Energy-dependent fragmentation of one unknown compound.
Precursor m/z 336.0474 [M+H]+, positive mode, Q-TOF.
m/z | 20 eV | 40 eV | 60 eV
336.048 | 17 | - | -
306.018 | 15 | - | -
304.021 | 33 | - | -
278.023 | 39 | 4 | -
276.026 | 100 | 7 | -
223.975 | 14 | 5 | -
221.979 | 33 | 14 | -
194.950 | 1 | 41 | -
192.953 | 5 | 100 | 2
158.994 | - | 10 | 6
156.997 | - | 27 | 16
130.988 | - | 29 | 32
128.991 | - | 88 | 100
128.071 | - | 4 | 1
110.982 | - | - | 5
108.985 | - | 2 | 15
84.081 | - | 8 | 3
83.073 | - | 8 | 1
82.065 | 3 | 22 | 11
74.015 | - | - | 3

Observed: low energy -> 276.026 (C11H12ClFNO2S+) base peak; high energy -> 128.991 (C6H3ClF+) base peak.
FRAGMENTS: 304.021 C12H12ClFNO3S+, 276.026 C11H12ClFNO2S+, 221.979 C7H6ClFNO2S+, 192.953 C6H3ClFO2S+, 128.991 C6H3ClF+, 82.065 C5H8N+
FORMULA: C13H15ClFNO4S
SMILES: COC(=O)C1CCN(S(=O)(=O)c2ccc(F)c(Cl)c2)CC1
NAME: methyl 1-(3-chloro-4-fluorobenzenesulfonyl)piperidine-4-carboxylate
